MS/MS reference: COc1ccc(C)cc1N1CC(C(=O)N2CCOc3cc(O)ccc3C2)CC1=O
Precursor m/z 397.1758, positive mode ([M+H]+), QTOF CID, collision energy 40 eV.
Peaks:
strong (>30%): 150.092 [C9H12NO+] 135.069 [C8H9NO+]
medium (5-30%): 134.061 [C8H8NO+] 319.176 126.056 [C6H8NO2+]
weak (<5%): 152.119 107.073 [C7H9N+] 176.108 [C11H14NO+]
